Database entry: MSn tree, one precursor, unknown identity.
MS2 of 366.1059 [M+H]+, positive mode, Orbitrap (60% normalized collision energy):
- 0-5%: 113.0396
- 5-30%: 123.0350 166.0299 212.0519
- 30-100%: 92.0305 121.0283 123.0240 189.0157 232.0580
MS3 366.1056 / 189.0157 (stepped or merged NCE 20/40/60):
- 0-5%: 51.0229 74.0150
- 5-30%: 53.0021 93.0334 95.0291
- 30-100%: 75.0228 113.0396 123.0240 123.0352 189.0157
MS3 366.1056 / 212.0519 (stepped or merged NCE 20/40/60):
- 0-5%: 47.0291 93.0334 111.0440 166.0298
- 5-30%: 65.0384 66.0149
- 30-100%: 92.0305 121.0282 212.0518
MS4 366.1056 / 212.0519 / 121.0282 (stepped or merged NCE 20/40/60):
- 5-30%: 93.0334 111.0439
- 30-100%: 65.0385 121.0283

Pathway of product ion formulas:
C17H15F3N3O3+, minus C9H11N3O gives C8H4F3O2+
C17H15F3N3O3+, minus C7H7FN2O gives C10H8F2NO2+, minus C3H3F2N gives C7H5O2+
1. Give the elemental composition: C17H14F3N3O3
2. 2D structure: O=C(NCCn1cc(-c2ccco2)cn1)c1ccccc1OC(F)(F)F
